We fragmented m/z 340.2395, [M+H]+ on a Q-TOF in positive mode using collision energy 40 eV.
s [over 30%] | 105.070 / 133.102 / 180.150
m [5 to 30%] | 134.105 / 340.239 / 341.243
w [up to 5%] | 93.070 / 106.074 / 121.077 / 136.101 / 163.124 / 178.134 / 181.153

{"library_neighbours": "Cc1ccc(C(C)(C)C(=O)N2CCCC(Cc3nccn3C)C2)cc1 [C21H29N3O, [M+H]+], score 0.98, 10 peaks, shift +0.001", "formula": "C21H29N3O", "rdbe": "9", "groups": "amide, benzene ring, piperidine, imidazole", "smiles": "Cc1ccccc1C(C)(C)C(=O)N1CCCC(Cc2nccn2C)C1"}
